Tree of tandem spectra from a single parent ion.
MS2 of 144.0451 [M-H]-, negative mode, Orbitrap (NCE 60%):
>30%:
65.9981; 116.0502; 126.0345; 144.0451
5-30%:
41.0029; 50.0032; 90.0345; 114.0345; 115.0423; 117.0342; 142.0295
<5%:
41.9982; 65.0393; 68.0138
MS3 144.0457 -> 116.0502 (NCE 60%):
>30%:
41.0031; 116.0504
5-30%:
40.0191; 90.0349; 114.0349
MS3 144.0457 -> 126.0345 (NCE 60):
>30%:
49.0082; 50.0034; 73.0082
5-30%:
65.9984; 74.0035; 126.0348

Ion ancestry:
C9H6NO- -(CO)-> C8H6N-
C9H6NO- -(H2O)-> C9H4N-
1. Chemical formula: C9H7NO
2. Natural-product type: Alkaloids; Tryptophan alkaloids; Simple indole alkaloids
3. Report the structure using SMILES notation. O=Cc1c[nH]c2ccccc12
4. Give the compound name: INDOLE-3-CARBOXALDEHYDE
5. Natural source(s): Isatis tinctoria, Taraxacum mongolicum, Taraxacum formosanum, among others
